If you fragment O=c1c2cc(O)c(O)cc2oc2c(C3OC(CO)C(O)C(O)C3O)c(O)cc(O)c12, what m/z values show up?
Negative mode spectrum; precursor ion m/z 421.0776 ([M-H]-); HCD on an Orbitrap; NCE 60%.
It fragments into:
above 30% of base peak:
258.0160 [C13H6O6-] / 271.0239 [C14H7O6-] / 272.0316 [C14H8O6-] / 273.0396 [C14H9O6-]
5-30%:
259.0239 [C13H7O6-] / 285.0394 [C15H9O6-] / 301.0341 [C15H9O7-] / 313.0341 [C16H9O7-]
